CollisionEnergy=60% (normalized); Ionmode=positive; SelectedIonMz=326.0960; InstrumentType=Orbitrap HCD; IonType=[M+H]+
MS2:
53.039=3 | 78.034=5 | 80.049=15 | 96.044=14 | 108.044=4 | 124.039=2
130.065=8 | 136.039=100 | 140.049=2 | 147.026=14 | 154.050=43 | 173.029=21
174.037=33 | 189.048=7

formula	C17H15N3O2S
groups	amide; methoxy; pyridine; thiophene
smiles	COc1ncccc1C(=O)NCc1cncc(-c2ccsc2)c1
